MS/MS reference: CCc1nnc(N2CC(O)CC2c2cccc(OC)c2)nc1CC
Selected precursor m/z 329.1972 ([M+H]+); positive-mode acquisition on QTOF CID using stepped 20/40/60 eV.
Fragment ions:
# MZ	abundance
80.037	6
115.054	3
116.062	5
127.054	5
128.061	3
144.057	24
153.114	10
159.080	11
195.124	43
221.139	2
311.187	5
329.198	100
CCS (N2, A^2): 180.8
